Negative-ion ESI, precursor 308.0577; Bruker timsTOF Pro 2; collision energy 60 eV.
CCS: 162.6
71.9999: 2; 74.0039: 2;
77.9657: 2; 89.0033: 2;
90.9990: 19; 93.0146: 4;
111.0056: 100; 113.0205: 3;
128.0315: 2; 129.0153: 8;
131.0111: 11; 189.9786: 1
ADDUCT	[M-H]-
CANDIDATE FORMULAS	C18H7N5O (-0.3 ppm), C12H14F3NO3S (+1.1 ppm), C6H15F3N5O2PS (+4.4 ppm), C9H15N3O7S (+6.2 ppm); 61 CHNOPSFCl formulas within 10 ppm
FORMULA	C12H14F3NO3S
SMILES	c1(F)cc(F)cc(F)c1S(=O)(=O)NCC1CCCC1O
